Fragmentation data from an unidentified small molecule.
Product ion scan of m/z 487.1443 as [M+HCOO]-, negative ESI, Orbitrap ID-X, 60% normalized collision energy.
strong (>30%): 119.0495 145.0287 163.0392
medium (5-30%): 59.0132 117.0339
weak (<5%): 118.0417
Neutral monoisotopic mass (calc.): 442.1475. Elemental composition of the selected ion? C21H27O13-. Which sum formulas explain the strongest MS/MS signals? 163.0392 C9H7O3-; 145.0287 C9H5O2-; 119.0495 C8H7O-; 117.0339 C8H5O-; 59.0132 C2H3O2-. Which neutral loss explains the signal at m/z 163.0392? C12H20O10. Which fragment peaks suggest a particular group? 163.0392 = coumarate; 59.0132 = acetate or sugar cross-ring ion. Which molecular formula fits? C20H26O11. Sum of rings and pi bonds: 8. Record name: Regaloside I. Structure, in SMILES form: CC(=O)OCC(COC1OC(CO)C(O)C(O)C1O)OC(=O)C=Cc1ccc(O)cc1.
